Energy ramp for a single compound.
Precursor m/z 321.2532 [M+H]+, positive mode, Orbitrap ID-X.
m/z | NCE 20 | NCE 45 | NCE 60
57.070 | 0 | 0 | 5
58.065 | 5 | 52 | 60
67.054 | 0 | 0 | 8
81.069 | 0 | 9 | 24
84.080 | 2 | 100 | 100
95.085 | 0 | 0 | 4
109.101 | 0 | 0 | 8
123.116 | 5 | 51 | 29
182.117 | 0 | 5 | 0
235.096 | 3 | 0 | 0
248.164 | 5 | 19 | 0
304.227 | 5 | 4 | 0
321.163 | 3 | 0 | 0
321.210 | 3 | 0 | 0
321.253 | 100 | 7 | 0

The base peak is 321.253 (C19H33N2O2+) when the collision energy is low and 84.080 (C5H10N+) when it is high.
Question: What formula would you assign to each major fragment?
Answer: 248.164 C15H22NO2+; 123.116 C9H15+; 84.080 C5H10N+; 81.069 C6H9+; 58.065 C3H8N+
Question: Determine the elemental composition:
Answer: C19H32N2O2
Question: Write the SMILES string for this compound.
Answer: CC1(C)CC(NC(=O)C2CC3CCCC(C2)C3=O)CC(C)(C)N1
Question: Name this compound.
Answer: 9-oxo-N-(2,2,6,6-tetramethyl-4-piperidinyl)bicyclo[3.3.1]nonane-3-carboxamide
